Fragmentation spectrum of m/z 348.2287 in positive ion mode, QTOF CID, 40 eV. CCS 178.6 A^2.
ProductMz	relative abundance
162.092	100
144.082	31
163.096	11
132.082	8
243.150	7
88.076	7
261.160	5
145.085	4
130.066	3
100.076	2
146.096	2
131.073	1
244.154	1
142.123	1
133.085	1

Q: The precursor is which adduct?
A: [M+H]+
Q: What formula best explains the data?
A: C19H29N3O3
Q: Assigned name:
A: 2-(3-hydroxy-1,2,3,4-tetrahydroquinolin-1-yl)-N-[2-methyl-2-(morpholin-4-yl)propyl]acetamide
Q: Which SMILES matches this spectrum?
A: CC(C)(CNC(=O)CN1CC(O)Cc2ccccc21)N1CCOCC1
